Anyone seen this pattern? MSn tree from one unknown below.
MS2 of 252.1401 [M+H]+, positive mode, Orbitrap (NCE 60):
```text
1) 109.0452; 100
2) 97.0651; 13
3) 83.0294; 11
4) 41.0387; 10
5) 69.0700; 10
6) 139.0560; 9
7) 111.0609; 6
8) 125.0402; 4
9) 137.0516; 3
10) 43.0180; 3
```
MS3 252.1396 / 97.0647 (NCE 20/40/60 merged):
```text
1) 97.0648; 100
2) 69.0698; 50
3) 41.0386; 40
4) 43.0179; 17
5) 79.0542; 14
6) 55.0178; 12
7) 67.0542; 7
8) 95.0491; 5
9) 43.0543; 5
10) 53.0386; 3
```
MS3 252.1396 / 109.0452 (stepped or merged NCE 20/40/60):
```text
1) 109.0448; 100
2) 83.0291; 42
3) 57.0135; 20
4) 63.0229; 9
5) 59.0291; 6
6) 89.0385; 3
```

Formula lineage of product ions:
C14H19FNO2+, minus C8H10FNO gives C6H9O+
C14H19FNO2+, minus C7H13NO2 gives C7H6F+
{"formula": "C14H18FNO2", "smiles": "O(C)c1ccc(F)cc1CNC(=O)C1CC1(C)C"}
